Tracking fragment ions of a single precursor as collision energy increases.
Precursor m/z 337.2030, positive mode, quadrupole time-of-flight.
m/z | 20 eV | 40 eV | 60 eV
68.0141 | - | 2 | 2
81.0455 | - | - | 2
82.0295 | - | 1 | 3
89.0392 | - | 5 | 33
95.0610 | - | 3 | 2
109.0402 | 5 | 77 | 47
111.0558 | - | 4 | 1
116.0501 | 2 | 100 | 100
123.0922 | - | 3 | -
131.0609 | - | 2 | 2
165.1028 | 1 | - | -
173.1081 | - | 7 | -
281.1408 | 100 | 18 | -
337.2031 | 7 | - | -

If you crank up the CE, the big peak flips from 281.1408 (C16H17N4O+) to 116.0501 (C8H6N+).
Anyone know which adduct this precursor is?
[M+H]+
Which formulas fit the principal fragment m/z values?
281.1408 C16H17N4O+, 116.0501 C8H6N+, 109.0402 C5H5N2O+, 89.0392 C7H5+
Neutral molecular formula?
C20H24N4O
Output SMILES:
C=CCN(Cc1cccc(C#N)c1)C(=O)c1cn(C(C)(C)C)nc1C
Q: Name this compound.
1-tert-butyl-N-[(3-cyanophenyl)methyl]-3-methyl-N-(prop-2-en-1-yl)-1H-pyrazole-4-carboxamide
